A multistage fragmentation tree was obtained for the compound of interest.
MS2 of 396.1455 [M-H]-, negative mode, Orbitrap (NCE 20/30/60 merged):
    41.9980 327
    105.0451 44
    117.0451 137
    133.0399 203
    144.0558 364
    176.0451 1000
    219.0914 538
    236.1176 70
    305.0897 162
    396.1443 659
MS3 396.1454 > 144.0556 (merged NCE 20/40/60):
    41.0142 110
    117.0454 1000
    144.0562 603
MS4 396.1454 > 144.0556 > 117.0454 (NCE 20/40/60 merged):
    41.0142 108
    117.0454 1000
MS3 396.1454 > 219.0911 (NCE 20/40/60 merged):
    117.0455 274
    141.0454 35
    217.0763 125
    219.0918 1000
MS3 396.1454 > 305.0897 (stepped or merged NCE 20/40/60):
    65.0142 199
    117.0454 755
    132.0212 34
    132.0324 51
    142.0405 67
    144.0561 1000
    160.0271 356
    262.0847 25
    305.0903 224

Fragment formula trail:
C23H18N5O2- -(C15H12N2O2)-> C8H6N3- -(CHN)-> C7H5N2-
C23H18N5O2- -(C8H7N3O2)-> C15H11N2-
C23H18N5O2- -(C7H7)-> C16H11N5O2-
{"formula": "C23H19N5O2", "smiles": "O=C(NC(Cc1ccccc1)c1nc2ccccc2[nH]1)c1cc(-c2ccco2)[nH]n1"}
